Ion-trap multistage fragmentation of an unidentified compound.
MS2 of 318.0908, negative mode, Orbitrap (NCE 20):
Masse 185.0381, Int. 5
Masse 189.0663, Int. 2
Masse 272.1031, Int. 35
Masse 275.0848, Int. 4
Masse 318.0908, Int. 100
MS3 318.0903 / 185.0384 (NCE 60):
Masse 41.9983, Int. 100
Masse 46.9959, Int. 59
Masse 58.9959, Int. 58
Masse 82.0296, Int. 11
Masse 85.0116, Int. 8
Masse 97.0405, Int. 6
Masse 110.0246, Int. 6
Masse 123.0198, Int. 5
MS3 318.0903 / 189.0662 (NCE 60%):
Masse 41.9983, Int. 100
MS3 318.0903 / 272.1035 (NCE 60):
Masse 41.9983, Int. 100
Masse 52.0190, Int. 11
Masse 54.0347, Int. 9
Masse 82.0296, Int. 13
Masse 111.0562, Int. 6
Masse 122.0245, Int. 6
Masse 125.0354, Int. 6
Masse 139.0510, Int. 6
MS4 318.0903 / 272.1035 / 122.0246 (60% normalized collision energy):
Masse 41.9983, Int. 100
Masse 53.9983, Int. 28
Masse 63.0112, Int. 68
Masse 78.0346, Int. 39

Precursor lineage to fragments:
C15H16N3O3S-, minus C8H7NO gives C7H9N2O2S-
C15H16N3O3S-, minus C5H7NOS gives C10H9N2O2-
C15H16N3O3S-, minus CH2S gives C14H14N3O3-, minus C8H10N2O gives C6H4NO2-
{"adduct": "[M-H]-", "formula": "C15H17N3O3S", "smiles": "c1cccc(CNC(=O)CN2C(=O)NC3(CCSC3)C2=O)c1"}
